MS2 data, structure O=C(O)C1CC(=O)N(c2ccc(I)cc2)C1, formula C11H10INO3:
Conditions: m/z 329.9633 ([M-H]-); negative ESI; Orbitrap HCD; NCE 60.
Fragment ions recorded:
(55.0183, 6) "C3H3O-"; (67.0183, 2) "C4H3O-"; (99.0081, 26) "C4H3O3-"; (126.9043, 100); (217.9462, 2) "C6H5IN-"
